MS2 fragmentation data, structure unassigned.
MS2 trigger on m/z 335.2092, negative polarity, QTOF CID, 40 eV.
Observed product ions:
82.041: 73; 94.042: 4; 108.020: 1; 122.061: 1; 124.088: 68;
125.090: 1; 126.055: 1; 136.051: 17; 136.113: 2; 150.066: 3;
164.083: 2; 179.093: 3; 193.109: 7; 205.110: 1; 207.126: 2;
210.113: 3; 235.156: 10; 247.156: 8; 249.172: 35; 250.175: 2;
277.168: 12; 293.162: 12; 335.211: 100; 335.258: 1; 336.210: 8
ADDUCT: [M-H]-
PRECURSOR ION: C17H27N4O3-
FORMULA: C17H28N4O3
GROUPS: tertiary amine, morpholine, pyrazole
SMILES: CCCn1[nH]ccc1=NC(=O)CN1CC(C)(C)OC2(CCOC2)C1
